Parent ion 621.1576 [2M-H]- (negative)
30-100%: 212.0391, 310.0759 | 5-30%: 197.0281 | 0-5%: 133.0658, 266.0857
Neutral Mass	311.0827
Formula	C14H17NO5S
Fragments	310.0759 C14H16NO5S-, 212.0391 C9H10NO3S-, 197.0281 C9H9O3S-
Smiles	CC1Cc2cc(S(=O)(=O)NC3CC(C(=O)O)C3)ccc2O1
Name	3-(2-methyl-2,3-dihydro-1-benzofuran-5-sulfonamido)cyclobutane-1-carboxylic acid
Instrument	Bruker timsTOF Pro 2
Collision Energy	20/40/60 eV combined
Ccs	232.8
